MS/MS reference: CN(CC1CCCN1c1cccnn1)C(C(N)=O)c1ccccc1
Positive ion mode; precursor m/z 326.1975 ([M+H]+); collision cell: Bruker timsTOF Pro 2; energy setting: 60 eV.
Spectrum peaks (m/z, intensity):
m/e	Height %	assignment
79.0292	3.5	C4H3N2+
80.0495	2.1	C5H6N+
81.0449	5.1	C4H5N2+
93.0451	5.1	C5H5N2+
94.0517	3.0	C5H6N2+
96.0559	7.0	C4H6N3+
106.0531	2.0	C6H6N2+
106.0653	2.7	C7H8N+
107.0608	5.5	C6H7N2+
108.0559	19.9	C5H6N3+
120.0559	68.0	C6H6N3+
132.0561	2.9	C7H6N3+
133.0653	8.3	C9H9O+
134.0718	27.5	C7H8N3+
145.0766	2.8	C9H9N2+
162.1031	100.0	C9H12N3+
